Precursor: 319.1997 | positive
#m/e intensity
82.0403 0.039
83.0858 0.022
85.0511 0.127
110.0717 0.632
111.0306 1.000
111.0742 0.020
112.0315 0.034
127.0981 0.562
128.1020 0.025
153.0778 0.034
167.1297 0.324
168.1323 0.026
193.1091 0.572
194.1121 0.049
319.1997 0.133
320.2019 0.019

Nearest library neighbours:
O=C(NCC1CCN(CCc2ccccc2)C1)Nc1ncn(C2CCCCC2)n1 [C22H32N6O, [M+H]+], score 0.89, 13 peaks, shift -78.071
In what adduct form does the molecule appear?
[M+H]+
Predicted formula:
C14H22N8O
Top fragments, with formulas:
193.1091 C9H13N4O+, 167.1297 C8H15N4+, 127.0981 C5H11N4+, 111.0306 C3H3N4O+, 110.0717 C5H8N3+
In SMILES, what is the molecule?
O=C(NCCCc1nc[nH]n1)Nc1ncn(C2CCCCC2)n1
What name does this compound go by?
1-(1-cyclohexyl-1H-1,2,4-triazol-3-yl)-3-[3-(1H-1,2,4-triazol-3-yl)propyl]urea
Instrument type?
Bruker timsTOF Pro 2
Collision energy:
20/40/60 eV combined
CCS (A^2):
185.7
